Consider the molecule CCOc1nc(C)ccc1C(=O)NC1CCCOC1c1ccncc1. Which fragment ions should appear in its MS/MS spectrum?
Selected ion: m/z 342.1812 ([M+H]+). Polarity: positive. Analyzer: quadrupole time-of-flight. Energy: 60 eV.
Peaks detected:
peak_mz,Abundance
80.0503,33
106.0656,141
134.0609,999
136.0399,40
162.0920,72
CCS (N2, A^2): 185.1
